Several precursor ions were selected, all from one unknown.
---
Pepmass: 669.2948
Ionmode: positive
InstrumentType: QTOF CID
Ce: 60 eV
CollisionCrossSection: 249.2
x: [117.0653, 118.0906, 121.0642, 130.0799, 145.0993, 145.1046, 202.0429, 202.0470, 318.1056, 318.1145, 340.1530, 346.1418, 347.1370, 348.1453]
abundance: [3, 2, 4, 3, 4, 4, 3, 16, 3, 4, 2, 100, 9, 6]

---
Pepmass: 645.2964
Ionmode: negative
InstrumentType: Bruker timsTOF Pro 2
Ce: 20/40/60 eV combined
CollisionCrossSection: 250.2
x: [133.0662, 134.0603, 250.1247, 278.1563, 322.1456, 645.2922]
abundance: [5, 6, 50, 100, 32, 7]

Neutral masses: 323.1528 from 669.2948 as [2M+Na]+, 323.1518 from 645.2964 as [2M-H]-.
formula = C20H21NO3
fragments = from the [2M-H]- precursor, 322.1456 C20H20NO3-; 278.1563 C19H20NO-; 250.1247 C17H16NO-; 134.0603 C8H8NO-
smiles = C(=O)(O)Cc1cccc(C(=O)NC2(c3ccccc3C)CCC2)c1
name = 2-(3-{[1-(2-methylphenyl)cyclobutyl]carbamoyl}phenyl)acetic acid
